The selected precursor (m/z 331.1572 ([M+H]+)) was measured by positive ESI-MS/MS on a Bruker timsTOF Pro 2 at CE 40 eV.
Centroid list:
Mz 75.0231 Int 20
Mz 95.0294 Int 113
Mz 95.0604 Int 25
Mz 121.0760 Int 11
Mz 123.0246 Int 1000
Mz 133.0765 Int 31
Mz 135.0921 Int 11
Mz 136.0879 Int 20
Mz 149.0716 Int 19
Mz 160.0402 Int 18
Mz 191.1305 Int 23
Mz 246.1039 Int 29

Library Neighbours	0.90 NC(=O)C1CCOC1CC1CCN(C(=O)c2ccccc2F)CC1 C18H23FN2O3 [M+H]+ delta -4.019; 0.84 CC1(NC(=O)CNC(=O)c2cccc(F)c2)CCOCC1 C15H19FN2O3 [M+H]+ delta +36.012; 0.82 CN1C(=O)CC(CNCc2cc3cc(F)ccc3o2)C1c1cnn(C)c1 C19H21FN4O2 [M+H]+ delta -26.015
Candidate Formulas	C17H19FN4O2 (+2.2 ppm), C10H27N4O4PS (+2.6 ppm), C12H25F2N2O4P (-6.3 ppm), C10H16F2N10O (+6.9 ppm), C20H26S2 (+7.1 ppm); 50 CHNOPSFCl formulas within 10 ppm
Formula	C17H19FN4O2
Fragments	133.0765 C8H9N2+; 123.0246 C7H4FO+; 95.0294 C6H4F+
Smiles	CNC(=O)C1CN(C(=O)c2ccccc2F)CC1c1cnn(C)c1
